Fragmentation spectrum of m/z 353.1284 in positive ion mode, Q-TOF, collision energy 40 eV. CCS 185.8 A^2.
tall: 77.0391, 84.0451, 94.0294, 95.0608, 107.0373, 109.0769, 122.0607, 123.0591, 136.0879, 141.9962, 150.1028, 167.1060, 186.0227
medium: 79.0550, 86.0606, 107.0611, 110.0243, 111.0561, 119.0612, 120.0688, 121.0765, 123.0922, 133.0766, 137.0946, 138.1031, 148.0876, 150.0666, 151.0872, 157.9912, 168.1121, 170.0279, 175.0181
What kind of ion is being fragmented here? [M+H]+
Composition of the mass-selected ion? C15H21N4O4S+
The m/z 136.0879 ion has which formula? C7H10N3+
What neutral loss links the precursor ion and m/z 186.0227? C8H13N3O
Provide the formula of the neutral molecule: C15H20N4O4S
functional_groups: sulfonamide; pyridine; pyrazole
What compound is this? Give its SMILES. CCOc1ccc(S(=O)(=O)NC2CCOC2c2cnn(C)c2)cn1
